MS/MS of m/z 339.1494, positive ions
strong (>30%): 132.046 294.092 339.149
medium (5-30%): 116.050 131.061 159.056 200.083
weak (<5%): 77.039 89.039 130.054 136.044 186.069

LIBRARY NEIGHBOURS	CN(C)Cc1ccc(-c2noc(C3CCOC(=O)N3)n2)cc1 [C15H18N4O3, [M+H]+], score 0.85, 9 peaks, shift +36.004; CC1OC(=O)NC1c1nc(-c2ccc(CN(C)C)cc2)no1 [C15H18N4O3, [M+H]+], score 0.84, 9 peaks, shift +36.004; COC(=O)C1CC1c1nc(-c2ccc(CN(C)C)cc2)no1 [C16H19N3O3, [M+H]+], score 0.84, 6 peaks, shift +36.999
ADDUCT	[M+H]+
FORMULA	C15H22N4O3S
NEUTRAL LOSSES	C2H7N (dimethylamine or ethylamine) to 294.092
GROUPS	tertiary amine; sulfonamide; benzene ring
SMILES	CCS(=O)(=O)NC(C)c1nc(-c2ccc(CN(C)C)cc2)no1
NAME	N-[1-(3-{4-[(dimethylamino)methyl]phenyl}-1,2,4-oxadiazol-5-yl)ethyl]ethane-1-sulfonamide
INSTRUMENT	Bruker timsTOF Pro 2
COLLISION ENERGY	20/40/60 eV combined
CCS	193.4
